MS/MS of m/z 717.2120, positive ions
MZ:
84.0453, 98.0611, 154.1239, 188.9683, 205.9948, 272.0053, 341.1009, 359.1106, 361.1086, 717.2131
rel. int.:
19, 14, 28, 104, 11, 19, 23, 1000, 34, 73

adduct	[2M+H]+
formula	C15H22N2O4S2
name	N-[(2S,3R)-2-tert-butyl-6-oxopiperidin-3-yl]-4-methanesulfonylthiophene-2-carboxamide
smiles	CC(C)(C)C1NC(=O)CCC1NC(=O)c1cc(S(C)(=O)=O)cs1
instrument	Bruker timsTOF Pro 2
collision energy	stepped 20/40/60 eV
ccs	247.5
